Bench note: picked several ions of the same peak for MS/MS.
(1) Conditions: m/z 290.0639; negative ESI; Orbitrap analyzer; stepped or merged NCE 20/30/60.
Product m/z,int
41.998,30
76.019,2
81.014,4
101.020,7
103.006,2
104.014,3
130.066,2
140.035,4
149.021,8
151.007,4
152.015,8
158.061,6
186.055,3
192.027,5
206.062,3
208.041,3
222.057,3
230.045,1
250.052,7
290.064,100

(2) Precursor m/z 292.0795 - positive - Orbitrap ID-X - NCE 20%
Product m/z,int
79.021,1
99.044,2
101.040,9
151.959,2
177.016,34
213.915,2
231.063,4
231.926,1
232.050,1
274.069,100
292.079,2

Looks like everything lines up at 291.0712 from 290.0639 as [M-H]-; 291.0722 from 292.0795 as [M+H]+ neutral.
formula	C12H12F3NO4
fragments	from the [M-H]- precursor, 250.052 C12H9FNO4-; 158.061 C10H8NO-; 140.035 C6H6NO3-; 101.020 C5H3F2-; 41.998 CNO-
smiles	Cc1occ(C(F)(F)F)c1C(=O)NCC1(C(=O)O)CC1
